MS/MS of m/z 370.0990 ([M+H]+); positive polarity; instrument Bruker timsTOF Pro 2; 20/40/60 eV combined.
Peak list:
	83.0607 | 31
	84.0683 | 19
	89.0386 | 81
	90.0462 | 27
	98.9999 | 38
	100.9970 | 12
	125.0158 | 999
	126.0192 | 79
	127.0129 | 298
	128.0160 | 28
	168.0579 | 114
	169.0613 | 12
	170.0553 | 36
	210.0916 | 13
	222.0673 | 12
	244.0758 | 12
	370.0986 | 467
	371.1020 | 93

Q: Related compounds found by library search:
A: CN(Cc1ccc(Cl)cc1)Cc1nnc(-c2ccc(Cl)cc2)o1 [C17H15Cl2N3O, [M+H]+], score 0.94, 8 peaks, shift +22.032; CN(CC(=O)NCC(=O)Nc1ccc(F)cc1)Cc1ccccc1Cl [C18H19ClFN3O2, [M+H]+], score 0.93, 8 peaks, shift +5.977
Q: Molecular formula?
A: C16H20ClN3O3S
Q: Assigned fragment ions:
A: 168.0579 C9H11ClN+, 125.0158 C7H6Cl+, 89.0386 C7H5+, 83.0607 C4H7N2+
Q: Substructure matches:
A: tertiary amine, sulfonamide, benzene ring, piperazine, aryl chloride
Q: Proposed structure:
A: Cc1noc(C)c1S(=O)(=O)N1CCN(Cc2cccc(Cl)c2)CC1
Q: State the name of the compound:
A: 1-[(3-chlorophenyl)methyl]-4-[(3,5-dimethyl-1,2-oxazol-4-yl)sulfonyl]piperazine
